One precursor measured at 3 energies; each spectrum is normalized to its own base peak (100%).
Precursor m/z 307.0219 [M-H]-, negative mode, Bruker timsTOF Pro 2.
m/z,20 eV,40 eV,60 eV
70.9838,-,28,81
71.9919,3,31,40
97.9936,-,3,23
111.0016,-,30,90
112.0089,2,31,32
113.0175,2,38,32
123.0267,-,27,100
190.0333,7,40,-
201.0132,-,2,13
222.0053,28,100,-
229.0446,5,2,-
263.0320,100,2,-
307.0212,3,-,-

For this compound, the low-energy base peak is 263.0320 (C12H11N2OS2-) and the high-energy base peak is 123.0267 (C7H7S-).
FRAGMENTS	263.0320 C12H11N2OS2-, 123.0267 C7H7S-, 113.0175 C4H5N2S-, 111.0016 C4H3N2S-
FORMULA	C13H12N2O3S2
SMILES	c1csc(C(=O)NCc2nc(C(=O)O)cs2)c1C1CC1
NAME	2-{[(3-cyclopropylthiophen-2-yl)formamido]methyl}-1,3-thiazole-4-carboxylic acid
